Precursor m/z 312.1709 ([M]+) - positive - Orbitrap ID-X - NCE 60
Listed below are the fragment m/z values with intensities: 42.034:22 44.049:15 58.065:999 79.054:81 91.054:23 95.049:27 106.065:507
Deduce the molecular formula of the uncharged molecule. C18H22N3O2+
Deduced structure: C[N+](C)(CC(=O)Nc1ccccc1)CC(=O)Nc1ccccc1
Library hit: Carcainium
